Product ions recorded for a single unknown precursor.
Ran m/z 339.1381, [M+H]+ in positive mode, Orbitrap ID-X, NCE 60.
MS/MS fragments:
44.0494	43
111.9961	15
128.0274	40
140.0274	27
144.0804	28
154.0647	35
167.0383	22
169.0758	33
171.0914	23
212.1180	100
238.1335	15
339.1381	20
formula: C17H18N6S
smiles: Cc1ccccc1-c1ccc(N2CCN(c3cnsn3)CC2)nn1
